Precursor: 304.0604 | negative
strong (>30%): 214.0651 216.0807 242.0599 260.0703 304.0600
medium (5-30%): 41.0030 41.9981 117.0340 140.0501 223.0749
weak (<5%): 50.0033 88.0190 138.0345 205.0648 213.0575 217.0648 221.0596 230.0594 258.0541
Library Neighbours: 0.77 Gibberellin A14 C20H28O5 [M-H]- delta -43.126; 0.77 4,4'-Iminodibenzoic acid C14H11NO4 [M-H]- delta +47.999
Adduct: [M-H]-
Formula: C18H11NO4
Fragments: 260.0703 C17H10NO2-, 242.0599 C17H8NO-, 216.0807 C16H10N-, 214.0651 C16H8N-, 41.9981 CNO-
Groups: imide, phenol, benzene ring
Smiles: O=C1NC(=O)c2c(O)c(-c3ccccc3)c(O)c3cccc1c23
Instrument: Orbitrap ID-X, MSn scans merged into one pseudo-MS2
Collision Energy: stepped or merged NCE 20/40/60
